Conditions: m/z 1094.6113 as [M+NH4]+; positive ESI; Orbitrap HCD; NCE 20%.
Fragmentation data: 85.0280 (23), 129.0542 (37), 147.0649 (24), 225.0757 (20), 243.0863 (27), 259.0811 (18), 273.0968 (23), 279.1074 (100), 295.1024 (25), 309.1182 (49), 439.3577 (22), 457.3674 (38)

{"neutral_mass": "1076.5767", "formula": "C53H88O22", "smiles": "CC1OC(OC2C(OC3COC(OC4CCC5(C)C(CCC6(C)C5CCC57OCC8(CCC(C)(CO)CC85)C(O)CC67C)C4(C)C)C(OC4OC(CO)C(O)C(O)C4O)C3O)OC(CO)C(O)C2O)C(O)C(O)C1O", "name": "ardisicrenoside A", "main_genus": "Ardisia"}
